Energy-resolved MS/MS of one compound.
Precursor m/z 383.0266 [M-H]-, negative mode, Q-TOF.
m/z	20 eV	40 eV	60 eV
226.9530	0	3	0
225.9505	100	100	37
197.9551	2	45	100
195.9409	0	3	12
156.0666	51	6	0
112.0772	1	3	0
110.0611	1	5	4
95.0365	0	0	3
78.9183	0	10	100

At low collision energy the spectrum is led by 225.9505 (C8H5BrNO2-); at high energy, 78.9183 (Br-) takes over.
fragments: 225.9505 C8H5BrNO2-, 197.9551 C7H5BrNO-, 195.9409 C7H3BrNO-, 156.0666 C7H10NO3-, 78.9183 Br-
formula: C15H17BrN2O5
name: 2-[3-(7-bromo-3-oxo-3,4-dihydro-2H-1,4-benzoxazin-4-yl)-N-methylpropanamido]propanoic acid
smiles: CC(C(=O)O)N(C)C(=O)CCN1C(=O)COc2cc(Br)ccc21
